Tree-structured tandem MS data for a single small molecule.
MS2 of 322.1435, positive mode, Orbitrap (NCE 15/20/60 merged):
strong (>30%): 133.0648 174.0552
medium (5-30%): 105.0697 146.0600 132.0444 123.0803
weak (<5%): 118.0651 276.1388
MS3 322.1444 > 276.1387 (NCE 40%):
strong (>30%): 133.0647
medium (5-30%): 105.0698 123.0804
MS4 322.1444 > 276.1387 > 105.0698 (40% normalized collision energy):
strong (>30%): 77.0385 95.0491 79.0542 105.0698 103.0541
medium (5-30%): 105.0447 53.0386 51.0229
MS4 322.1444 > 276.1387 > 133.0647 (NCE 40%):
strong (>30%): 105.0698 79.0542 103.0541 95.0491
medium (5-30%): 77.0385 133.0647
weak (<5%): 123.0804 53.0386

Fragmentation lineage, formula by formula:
C20H20NO3+ -(CH2O2)-> C19H18NO+ -(C11H9NO)-> C8H9+
C20H20NO3+ -(CH2O2)-> C19H18NO+ -(C10H9N)-> C9H9O+
adduct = [M+H]+
formula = C20H19NO3
smiles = Cc1ccc(C(=O)CC(C(=O)O)c2c[nH]c3ccccc23)c(C)c1
name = Auxinole
